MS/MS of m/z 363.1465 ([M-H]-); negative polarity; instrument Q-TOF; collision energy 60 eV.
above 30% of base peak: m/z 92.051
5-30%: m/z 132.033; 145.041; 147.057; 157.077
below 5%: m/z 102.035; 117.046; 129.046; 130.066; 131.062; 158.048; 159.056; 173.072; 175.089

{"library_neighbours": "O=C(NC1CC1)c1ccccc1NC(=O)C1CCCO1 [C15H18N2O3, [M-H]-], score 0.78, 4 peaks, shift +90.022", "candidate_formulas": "C20H20N4O3 (+0.6 ppm), C12H24N6O5S (+2.4 ppm), C10H21ClF4N8 (+6.6 ppm); 81 CHNOPSFCl formulas within 10 ppm", "formula": "C20H20N4O3", "fragments": "147.057 C8H7N2O-, 132.033 C7H4N2O-, 92.051 C6H6N-", "smiles": "c1(=O)n(C)c2ccccc2n1CC(=O)Nc1ccccc1C(=O)NC1CC1", "name": "N-cyclopropyl-2-[2-(3-methyl-2-oxo-2,3-dihydro-1H-1,3-benzodiazol-1-yl)acetamido]benzamide"}
